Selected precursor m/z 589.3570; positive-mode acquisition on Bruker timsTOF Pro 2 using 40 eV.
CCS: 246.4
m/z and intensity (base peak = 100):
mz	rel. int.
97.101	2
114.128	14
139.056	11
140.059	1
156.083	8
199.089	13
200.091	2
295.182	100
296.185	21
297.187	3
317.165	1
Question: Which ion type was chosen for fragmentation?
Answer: [2M+H]+
Question: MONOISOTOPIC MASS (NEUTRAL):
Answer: 294.1744
Question: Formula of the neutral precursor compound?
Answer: C16H23FN2O2
Question: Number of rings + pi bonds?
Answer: 6
Question: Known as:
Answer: 3-[(3-fluoro-5-methoxyphenyl)methyl]-1-(3-methylcyclohexyl)urea
Question: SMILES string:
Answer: COc1cc(F)cc(CNC(=O)NC2CCCC(C)C2)c1
